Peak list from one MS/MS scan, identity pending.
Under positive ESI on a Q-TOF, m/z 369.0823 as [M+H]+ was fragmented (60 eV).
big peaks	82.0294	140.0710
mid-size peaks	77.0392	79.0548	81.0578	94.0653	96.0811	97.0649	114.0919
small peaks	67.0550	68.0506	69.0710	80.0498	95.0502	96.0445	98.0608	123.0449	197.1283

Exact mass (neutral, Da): 368.0736. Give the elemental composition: C16H21BrN2O3. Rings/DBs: 7. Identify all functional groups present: urea; benzene ring; morpholine; aryl bromide. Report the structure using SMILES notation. CC(CNC(=O)N1CC2CCC(C1)O2)Oc1ccccc1Br.
